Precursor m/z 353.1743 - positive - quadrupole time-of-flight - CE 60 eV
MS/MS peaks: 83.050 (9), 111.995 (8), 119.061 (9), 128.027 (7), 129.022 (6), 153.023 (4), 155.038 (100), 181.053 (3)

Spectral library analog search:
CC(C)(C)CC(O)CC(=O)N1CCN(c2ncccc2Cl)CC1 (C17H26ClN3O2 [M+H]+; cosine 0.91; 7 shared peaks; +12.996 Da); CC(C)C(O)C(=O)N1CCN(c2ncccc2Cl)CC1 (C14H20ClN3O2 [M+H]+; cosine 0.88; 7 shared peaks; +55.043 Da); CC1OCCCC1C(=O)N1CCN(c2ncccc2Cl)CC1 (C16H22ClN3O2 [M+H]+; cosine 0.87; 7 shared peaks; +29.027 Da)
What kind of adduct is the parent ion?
[M+H]+
Which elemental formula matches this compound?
C17H25ClN4O2
What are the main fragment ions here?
155.038 C7H8ClN2+; 119.061 C7H7N2+; 83.050 C5H7O+
Propose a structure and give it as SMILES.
NCC(C(=O)N1CCN(c2ncccc2Cl)CC1)C1CCOCC1
